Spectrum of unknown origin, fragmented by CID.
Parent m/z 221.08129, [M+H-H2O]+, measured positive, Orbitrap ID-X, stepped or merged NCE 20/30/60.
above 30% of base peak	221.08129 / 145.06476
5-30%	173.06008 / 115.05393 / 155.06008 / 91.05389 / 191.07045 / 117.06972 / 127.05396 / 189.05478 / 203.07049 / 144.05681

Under [M+H-H2O]+, neutral M equals 221.08129 + 17.0033 = 238.0846 Da.
Got 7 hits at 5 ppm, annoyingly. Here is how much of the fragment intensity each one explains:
C12H14O5 +1.9 ppm, 89%
C10H16F2O2S +2.8 ppm, 26%
C9H15FO6 -2.9 ppm, 31%
C13H10N4O -3.7 ppm, 45%
C12H14O5 accounts for m/z 145.06476 as C10H9O+, something the runner-up C13H10N4O cannot do.
The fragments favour C12H14O5 (+1.9 ppm; RDBE 6).
Going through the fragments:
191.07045 C11H11O3+, loss of formaldehyde (CH2O)
189.05478 C11H9O3+, loss of methanol (CH4O)
173.06008 C11H9O2+, loss of CH4O2
145.06476 C10H9O+, loss of C2H4O3
91.05389 C7H7+, loss of C5H6O4; benzyl/tropylium
Best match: OC1CCC(=O)c2c1cc(OC)c(CO)c2O [C12H14O5]
